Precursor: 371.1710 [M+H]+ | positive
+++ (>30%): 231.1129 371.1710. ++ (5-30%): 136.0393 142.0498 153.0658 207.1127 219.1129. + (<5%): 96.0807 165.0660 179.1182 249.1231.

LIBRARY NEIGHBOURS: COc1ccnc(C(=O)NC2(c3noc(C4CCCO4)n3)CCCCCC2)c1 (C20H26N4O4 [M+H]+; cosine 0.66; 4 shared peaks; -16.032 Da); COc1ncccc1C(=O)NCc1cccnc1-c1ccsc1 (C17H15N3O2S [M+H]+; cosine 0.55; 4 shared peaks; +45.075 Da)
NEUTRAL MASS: 370.1641
FORMULA: C19H22N4O4
FRAGMENTS: 231.1129 C13H15N2O2+; 219.1129 C12H15N2O2+; 207.1127 C11H15N2O2+; 179.1182 C10H15N2O+; 153.0658 C7H9N2O2+; 136.0393 C7H6NO2+; 96.0807 C6H10N+
GROUPS: amide, pyridine, pyrrolidine
SMILES: Cc1nc(C(=O)N2CC3(CCN(C(=O)c4ccn(C)c(=O)c4)C3)C2)c(C)o1
INSTRUMENT: Orbitrap ID-X
COLLISION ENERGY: NCE 20%
